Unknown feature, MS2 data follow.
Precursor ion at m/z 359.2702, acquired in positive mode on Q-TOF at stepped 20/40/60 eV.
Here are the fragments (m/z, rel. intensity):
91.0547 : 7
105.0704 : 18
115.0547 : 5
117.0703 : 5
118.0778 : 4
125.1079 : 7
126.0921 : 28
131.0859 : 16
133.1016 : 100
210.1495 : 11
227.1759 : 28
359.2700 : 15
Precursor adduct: [M+H]+. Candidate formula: C22H34N2O2. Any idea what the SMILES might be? Cc1cccc(C)c1C(C)NC(=O)C1CCC(NC(=O)C(C)(C)C)CC1.
